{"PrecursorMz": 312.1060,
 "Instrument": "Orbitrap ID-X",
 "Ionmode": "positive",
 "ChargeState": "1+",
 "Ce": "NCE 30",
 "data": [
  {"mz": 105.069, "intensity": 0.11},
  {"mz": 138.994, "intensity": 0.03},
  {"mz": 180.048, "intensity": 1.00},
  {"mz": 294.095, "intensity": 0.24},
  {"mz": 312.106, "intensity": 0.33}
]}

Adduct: [M+H]+. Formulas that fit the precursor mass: C11H17N7S2 (+0.1 ppm), C16H11F2N5 (+1.5 ppm), C13H12F3N5O (-2.2 ppm), C18H17NO2S (+2.3 ppm); 19 CHNOPSFCl formulas within 5 ppm. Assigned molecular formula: C18H17NO2S. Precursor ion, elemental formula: C18H18NO2S+. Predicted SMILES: c1cccc(CCc2nc3sc4c(c3c(=O)o2)CCCC4)c1. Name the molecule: 2-(2-phenylethyl)-5,6,7,8-tetrahydro-4H-[1]benzothieno[2,3-d][1,3]oxazin-4-one.
